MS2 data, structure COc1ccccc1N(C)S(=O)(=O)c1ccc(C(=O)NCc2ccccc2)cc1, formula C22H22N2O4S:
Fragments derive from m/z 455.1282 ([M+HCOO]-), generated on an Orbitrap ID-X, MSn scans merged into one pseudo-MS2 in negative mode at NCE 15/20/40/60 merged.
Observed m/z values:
409.1228 1000, 209.0847 440, 44.9977 369, 139.9936 300, 288.0697 254, 63.9620 72, 224.1080 63, 133.0532 46, 276.0698 42, 150.0195 37, 273.0462 31, 136.0767 29
